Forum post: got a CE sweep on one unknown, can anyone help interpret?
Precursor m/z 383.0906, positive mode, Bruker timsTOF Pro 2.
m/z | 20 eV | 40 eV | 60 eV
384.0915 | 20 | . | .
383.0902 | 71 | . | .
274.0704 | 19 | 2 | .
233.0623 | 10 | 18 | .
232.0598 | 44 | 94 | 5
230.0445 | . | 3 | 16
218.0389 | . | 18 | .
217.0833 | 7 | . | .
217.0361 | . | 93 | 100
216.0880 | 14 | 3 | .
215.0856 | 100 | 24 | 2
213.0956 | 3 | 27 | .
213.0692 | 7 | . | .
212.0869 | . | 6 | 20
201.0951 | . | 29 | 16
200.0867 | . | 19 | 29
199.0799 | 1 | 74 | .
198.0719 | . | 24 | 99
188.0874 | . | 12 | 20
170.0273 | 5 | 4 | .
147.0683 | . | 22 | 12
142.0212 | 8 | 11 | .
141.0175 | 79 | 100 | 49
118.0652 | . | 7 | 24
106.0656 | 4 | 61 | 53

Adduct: [M+H]+. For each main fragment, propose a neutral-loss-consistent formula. 274.0704 C15H13FNOS+, 232.0598 C13H11FNS+, 230.0445 C13H9FNS+, 147.0683 C9H9NO+, 141.0175 C7H6FS+, 118.0652 C8H8N+, 106.0656 C7H8N+. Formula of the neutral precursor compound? C17H19FN2O3S2. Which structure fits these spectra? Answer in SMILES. Cc1ccc(NC(=O)CSc2ccccc2F)cc1S(=O)(=O)N(C)C.
